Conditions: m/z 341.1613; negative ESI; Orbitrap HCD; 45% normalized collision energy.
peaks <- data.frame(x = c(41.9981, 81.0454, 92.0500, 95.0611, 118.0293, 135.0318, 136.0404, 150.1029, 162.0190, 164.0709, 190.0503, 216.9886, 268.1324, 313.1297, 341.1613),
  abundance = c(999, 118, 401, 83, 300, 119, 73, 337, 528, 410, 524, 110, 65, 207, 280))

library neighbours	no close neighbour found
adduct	[M-H]-
candidate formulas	C13H23ClN8O (+0.7 ppm), C18H22N4O3 (-1.8 ppm), C11H27FN6OS2 (+4.1 ppm), C13H25F3N4OS (-4.5 ppm); 25 CHNOPSFCl formulas within 5 ppm
formula	C18H22N4O3
smiles	C1(c2cnn(C)c2)CCN(C(=O)Nc2ccc(C(=O)OCC)cc2)C1
